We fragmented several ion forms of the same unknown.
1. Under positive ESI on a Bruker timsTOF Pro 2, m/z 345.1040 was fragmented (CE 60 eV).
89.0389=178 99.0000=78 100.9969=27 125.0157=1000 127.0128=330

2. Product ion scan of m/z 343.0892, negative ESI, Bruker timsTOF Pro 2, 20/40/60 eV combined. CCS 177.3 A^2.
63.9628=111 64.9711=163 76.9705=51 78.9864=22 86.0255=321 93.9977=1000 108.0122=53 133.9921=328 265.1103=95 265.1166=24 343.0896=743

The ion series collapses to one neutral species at 344.0967 from 345.1040 as [M+H]+, 344.0965 from 343.0892 as [M-H]-.
1. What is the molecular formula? C15H21ClN2O3S
2. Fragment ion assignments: from the [M-H]- precursor, 133.9921 C3H4NO3S-; 108.0122 C2H6NO2S-; 93.9977 CH4NO2S-; 64.9711 HO2S-; 63.9628 O2S-
3. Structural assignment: CNS(=O)(=O)CC(=O)N(Cc1ccccc1Cl)C1CCCC1
